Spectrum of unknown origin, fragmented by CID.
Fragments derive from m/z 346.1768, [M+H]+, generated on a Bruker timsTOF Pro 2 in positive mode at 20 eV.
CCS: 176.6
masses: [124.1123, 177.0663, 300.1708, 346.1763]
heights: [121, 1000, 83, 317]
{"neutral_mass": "345.1689", "neutral_losses": "CH2O2 (formic acid (or H2O + CO)) to 300.1708", "formula": "C18H23N3O4", "rdbe": "9", "smiles": "NC(=O)NCc1ccc(C(=O)N2C(C(=O)O)CC3CCCCC32)cc1"}
